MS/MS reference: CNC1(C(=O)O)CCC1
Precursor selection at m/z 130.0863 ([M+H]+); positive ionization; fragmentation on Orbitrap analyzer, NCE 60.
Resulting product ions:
56.0496 100
53.0387 39
84.0810 17
41.0261 12
45.0336 9
43.0180 7
70.0653 7
55.0180 5
